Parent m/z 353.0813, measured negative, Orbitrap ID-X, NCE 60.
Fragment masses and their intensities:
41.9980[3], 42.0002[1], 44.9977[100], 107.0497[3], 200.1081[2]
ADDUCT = [M+HCOO]-
FORMULA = C14H16N2O4S
FRAGMENTS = 41.9980 CNO-
DIAGNOSTIC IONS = 41.9980 = cyanate
GROUPS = sulfone; urea; benzene ring
SMILES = C123CCCS(=O)(=O)C1C(NC(=O)N2C)c1ccccc1O3
